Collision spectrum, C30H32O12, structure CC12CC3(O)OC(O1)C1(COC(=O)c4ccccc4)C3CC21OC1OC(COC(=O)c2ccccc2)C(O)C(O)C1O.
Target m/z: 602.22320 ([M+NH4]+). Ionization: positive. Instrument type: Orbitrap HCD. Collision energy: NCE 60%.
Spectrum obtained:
105.03332 100
81.03329 17
95.04895 10
151.07543 10
79.05399 9
105.06969 9
97.02826 8
69.03326 8
123.04398 7
85.02820 6
109.02832 6
123.08037 5
133.06479 5
81.06964 5
53.03843 4
95.08536 4
